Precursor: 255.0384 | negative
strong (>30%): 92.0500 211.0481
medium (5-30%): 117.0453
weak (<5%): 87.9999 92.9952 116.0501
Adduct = [M-H]-
Neutral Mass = 256.0460
Candidate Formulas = C11H7F3N2O2 (-1.1 ppm), C8H14ClFN2O2S (+3.2 ppm), C13H11ClF2O (-3.8 ppm); 15 CHNOPSFCl formulas within 5 ppm
Formula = C11H7F3N2O2
Fragments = 211.0481 C10H6F3N2-
Groups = carboxylic acid, benzene ring, pyrazole, trifluoromethyl
Name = 1-phenyl-5-(trifluoromethyl)-1H-pyrazole-4-carboxylic acid
Smiles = O=C(O)c1cnn(-c2ccccc2)c1C(F)(F)F
Instrument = Orbitrap ID-X
Collision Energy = NCE 15/20/60 merged
